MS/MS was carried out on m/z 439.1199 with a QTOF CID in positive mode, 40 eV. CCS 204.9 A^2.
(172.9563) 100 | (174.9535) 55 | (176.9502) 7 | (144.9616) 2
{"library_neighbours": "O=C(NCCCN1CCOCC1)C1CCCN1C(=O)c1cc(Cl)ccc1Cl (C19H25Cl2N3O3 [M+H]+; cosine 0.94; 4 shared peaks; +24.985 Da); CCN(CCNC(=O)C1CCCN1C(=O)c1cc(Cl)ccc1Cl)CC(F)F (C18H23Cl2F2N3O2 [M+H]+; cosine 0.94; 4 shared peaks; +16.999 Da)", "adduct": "[M+H]+", "neutral_mass": "438.1113", "formula": "C21H24Cl2N2O4", "precursor_ion": "C21H25Cl2N2O4+", "fragments": "172.9563 C7H3Cl2O+", "smiles": "COc1ccc(C(CNC(=O)c2cccc(Cl)c2Cl)N2CCOCC2)cc1OC"}
